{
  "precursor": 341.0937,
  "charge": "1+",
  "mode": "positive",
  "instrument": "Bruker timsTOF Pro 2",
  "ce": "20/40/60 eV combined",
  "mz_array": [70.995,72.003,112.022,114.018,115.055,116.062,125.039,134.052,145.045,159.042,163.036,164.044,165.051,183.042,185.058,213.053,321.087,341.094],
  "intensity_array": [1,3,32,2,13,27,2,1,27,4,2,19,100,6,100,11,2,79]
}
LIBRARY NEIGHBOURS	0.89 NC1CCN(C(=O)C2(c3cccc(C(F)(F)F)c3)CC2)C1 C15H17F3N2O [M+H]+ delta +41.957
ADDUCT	[M+H]+
NEUTRAL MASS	340.0857
CANDIDATE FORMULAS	C18H19ClF2S (+0.1 ppm), C16H15F3N2OS (+2.1 ppm), C16H12F4N2O2 (+8.6 ppm), C14H9FN8O2 (+9.3 ppm), C15H14F6O2 (-9.9 ppm); 101 CHNOPSFCl formulas within 10 ppm
FORMULA	C16H15F3N2OS
GROUPS	amide, benzene ring, thiazole, trifluoromethyl
SMILES	C(NC(=O)C1(c2cccc(C(F)(F)F)c2)CC1)c1nc(C)cs1
